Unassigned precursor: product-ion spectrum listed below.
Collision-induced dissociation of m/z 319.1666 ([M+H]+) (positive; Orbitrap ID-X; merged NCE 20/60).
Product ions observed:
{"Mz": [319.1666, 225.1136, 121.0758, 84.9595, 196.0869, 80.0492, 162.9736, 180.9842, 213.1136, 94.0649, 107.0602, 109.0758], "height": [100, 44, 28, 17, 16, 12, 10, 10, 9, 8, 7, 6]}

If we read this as [M+H]+, the neutral should be 319.1666 - 1.0073 = 318.1593 Da.
Of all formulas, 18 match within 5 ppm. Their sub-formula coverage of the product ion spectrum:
C18H18N6 +0.1 ppm, 78%
C14H23FN2O5 +0.7 ppm, 69%
C15H19FN6O -3.5 ppm, 78%
Fragment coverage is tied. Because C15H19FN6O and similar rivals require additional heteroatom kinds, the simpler C18H18N6 is chosen (+0.1 ppm; RDBE 13).
Major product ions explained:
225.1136 C13H13N4+, loss of C5H6N2
213.1136 C12H13N4+, loss of C6H6N2
196.0869 C12H10N3+, loss of C6H9N3
121.0758 C7H9N2+, loss of C11H10N4
109.0758 C6H9N2+, loss of C12H10N4
107.0602 C6H7N2+, loss of C12H12N4
94.0649 C6H8N+, loss of C12H11N5
80.0492 C5H6N+, loss of C13H13N5
Candidate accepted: c1cncc(-c2nc3c(c(N4CCc5cn[nH]c5C4)n2)CCC3)c1, C18H18N6.
